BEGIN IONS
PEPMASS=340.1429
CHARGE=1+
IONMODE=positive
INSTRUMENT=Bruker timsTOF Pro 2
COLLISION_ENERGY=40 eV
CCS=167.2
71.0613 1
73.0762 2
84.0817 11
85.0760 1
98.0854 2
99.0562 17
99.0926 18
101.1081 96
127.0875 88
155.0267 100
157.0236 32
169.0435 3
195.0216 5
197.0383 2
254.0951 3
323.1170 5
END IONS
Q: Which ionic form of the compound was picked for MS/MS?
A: [M+H]+
Q: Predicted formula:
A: C16H22ClN3O3
Q: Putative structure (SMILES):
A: COc1ccc(CCC(=O)N2CCCN(C(N)=O)CC2)cc1Cl
